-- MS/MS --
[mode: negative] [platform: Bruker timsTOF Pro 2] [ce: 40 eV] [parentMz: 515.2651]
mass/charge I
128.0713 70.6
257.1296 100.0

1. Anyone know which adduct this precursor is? [2M-H]-
2. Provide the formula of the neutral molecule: C15H18N2O2
3. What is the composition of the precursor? C30H35N4O4-
4. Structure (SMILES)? CN(Cc1ccc2cc[nH]c2c1)CC1CC1C(=O)O
